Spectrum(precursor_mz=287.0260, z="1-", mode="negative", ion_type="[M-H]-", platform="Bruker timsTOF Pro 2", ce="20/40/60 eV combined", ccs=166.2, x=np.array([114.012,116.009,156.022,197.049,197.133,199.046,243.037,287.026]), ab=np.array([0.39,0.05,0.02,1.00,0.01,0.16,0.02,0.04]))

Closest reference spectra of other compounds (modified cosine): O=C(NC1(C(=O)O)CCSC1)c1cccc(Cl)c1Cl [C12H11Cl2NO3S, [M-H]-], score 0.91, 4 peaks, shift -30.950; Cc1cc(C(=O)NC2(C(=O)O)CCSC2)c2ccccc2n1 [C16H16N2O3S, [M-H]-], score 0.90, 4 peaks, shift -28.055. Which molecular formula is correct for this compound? C11H13ClN2O3S. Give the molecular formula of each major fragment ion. 197.049 C9H10ClN2O-, 114.012 C5H5ClN-. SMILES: Cn1cc(Cl)cc1C(=O)NC1(C(=O)O)CCSC1. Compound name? 3-(4-chloro-1-methyl-1H-pyrrole-2-amido)thiolane-3-carboxylic acid.
